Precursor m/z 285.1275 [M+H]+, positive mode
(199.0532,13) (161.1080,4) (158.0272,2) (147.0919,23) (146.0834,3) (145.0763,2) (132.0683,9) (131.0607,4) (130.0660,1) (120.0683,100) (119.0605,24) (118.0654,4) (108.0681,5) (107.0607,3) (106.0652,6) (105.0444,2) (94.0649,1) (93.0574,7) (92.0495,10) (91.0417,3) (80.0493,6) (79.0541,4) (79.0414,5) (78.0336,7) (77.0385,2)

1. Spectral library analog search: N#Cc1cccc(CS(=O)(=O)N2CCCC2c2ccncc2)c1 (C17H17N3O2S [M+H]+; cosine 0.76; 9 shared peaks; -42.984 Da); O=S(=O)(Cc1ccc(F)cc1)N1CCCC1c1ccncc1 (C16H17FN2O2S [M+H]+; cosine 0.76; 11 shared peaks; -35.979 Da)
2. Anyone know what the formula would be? C13H20N2O3S
3. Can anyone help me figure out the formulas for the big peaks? 147.0919 C9H11N2+; 120.0683 C7H8N2+; 119.0605 C7H7N2+
4. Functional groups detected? sulfone, pyridine
5. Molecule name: 5-methanesulfonyl-N-methyl-N-[(oxan-3-yl)methyl]pyridin-2-amine
6. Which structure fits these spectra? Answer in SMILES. CN(CC1CCCOC1)c1ccc(S(C)(=O)=O)cn1
7. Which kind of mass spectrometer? Bruker timsTOF Pro 2
8. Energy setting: 60 eV
9. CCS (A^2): 166.6
